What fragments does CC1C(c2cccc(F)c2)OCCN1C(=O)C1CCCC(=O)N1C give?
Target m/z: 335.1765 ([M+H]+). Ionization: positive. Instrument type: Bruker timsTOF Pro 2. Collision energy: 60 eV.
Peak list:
82.065	11
84.081	90
109.045	3
112.076	100
115.054	3
Collision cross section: 175.7
